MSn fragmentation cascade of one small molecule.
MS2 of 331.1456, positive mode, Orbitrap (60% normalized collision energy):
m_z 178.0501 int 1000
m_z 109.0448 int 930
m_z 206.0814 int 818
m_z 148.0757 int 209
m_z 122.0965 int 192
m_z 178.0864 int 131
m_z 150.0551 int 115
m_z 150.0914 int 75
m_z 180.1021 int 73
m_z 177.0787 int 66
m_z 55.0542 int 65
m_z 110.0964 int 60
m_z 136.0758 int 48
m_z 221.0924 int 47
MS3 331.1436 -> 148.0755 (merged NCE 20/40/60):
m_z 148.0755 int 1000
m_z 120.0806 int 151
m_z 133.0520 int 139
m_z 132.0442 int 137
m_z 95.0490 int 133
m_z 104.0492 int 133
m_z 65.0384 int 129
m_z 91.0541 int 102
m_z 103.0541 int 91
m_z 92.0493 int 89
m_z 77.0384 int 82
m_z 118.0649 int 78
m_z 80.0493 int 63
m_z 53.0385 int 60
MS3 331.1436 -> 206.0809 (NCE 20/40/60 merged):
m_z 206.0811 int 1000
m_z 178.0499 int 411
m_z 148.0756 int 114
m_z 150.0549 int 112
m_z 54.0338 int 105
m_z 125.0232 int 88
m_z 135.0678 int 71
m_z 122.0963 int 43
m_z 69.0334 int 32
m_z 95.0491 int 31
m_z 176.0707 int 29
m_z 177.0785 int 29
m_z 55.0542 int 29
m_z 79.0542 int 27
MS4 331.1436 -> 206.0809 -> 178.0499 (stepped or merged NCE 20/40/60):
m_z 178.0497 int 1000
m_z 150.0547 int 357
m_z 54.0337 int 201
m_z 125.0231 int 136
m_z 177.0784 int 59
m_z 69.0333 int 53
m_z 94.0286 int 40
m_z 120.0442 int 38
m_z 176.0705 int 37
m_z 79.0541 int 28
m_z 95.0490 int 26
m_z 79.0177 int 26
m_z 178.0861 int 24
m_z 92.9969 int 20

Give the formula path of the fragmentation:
C18H20FN2O3+ -(C9H10FNO2)-> C9H10NO+
C18H20FN2O3+ -(C7H8FN)-> C11H12NO3+ -(C2H4)-> C9H8NO3+
adduct: [M+H]+
formula: C18H19FN2O3
smiles: c1(OC)cc(=O)n2c(c1C(=O)NCc1ccc(F)cc1)CCCC2
